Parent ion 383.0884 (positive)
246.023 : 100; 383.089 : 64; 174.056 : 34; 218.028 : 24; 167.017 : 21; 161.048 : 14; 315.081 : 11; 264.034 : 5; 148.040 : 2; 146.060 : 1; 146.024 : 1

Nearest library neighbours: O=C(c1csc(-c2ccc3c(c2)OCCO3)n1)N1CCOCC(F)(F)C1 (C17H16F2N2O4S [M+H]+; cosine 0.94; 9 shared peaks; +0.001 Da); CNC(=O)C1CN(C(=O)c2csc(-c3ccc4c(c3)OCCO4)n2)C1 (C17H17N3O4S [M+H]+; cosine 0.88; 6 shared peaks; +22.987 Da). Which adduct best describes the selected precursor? [M+H]+. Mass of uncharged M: 382.0799. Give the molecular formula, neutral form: C17H16F2N2O4S. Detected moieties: amide; benzene ring; pyrrolidine; thiazole. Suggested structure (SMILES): O=C(c1csc(-c2ccc3c(c2)OCCO3)n1)N1CCC(OC(F)F)C1. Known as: 4-[(3S)-3-(difluoromethoxy)pyrrolidine-1-carbonyl]-2-(2,3-dihydro-1,4-benzodioxin-6-yl)-1,3-thiazole. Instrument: Bruker timsTOF Pro 2. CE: stepped 20/40/60 eV. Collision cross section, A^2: 187.1.
